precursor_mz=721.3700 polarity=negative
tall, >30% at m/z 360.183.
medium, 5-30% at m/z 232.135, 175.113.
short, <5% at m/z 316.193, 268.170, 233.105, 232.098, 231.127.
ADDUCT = [2M-H]-
FORMULA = C20H27NO5
SMILES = O=C(O)CN(C(=O)c1cccc(OC2CCCCC2)c1)C1CCOCC1
NAME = 2-{1-[3-(cyclohexyloxy)phenyl]-N-(oxan-4-yl)formamido}acetic acid
INSTRUMENT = Bruker timsTOF Pro 2
COLLISION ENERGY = stepped 20/40/60 eV
CCS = 265.9
